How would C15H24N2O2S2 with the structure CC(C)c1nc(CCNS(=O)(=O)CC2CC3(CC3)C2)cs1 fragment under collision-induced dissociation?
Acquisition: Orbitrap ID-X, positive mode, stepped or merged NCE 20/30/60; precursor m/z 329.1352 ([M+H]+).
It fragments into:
strong (>30%): 67.0540 95.0854 329.1351
medium (5-30%): 55.0540 65.0383 91.0540 93.0697 95.0489 140.0528 142.0685 154.0684 169.0794 233.0414 265.1734
weak (<5%): 139.0450 171.0951
